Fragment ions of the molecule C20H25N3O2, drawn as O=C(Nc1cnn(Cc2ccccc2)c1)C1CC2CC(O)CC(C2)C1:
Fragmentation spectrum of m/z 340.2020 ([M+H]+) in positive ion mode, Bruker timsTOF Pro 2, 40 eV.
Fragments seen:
strong (over 30%): 91.0544
medium (5 to 30%): 121.1018; 122.0354
weak (up to 5%): 174.1035; 93.0700; 322.1913; 172.0877; 79.0541
CCS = 195.4
